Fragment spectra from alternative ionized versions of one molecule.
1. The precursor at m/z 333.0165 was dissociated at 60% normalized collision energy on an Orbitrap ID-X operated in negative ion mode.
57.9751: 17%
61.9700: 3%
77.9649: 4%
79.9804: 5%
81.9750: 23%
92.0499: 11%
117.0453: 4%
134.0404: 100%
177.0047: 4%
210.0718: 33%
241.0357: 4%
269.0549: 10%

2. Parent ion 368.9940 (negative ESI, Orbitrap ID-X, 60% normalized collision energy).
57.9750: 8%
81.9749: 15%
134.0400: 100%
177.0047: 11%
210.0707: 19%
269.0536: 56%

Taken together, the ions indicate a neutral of 334.0238 from 333.0165 as [M-H]-; 334.0246 from 368.9940 as [M+Cl]-.
Which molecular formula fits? C15H11FN2O2S2. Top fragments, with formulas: from the [M-H]- precursor, 81.9750 C3NS-; 79.9804 H2NO2S-; 77.9649 NO2S-; 61.9700 NOS-. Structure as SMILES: NS(=O)(=O)c1ccc(-c2sncc2-c2ccc(F)cc2)cc1.
